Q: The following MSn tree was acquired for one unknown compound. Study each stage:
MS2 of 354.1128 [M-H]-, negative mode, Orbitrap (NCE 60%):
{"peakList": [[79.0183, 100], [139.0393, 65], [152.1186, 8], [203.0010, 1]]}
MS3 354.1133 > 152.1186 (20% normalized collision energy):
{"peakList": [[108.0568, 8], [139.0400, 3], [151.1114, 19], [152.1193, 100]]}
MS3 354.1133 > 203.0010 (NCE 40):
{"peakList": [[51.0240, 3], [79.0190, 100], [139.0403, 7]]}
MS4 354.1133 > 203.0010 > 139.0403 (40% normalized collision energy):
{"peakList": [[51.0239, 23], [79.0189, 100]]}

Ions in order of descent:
C15H20N3O5S- -(C7H6O5S)-> C8H14N3-
C15H20N3O5S- -(C8H13N3)-> C7H7O5S- -(O2S)-> C7H7O3-
Question: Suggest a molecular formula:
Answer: C15H21N3O5S
Question: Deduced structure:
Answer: CCCC(C)c1cc(NS(=O)(=O)c2cc(C(=O)OC)oc2C)n[nH]1
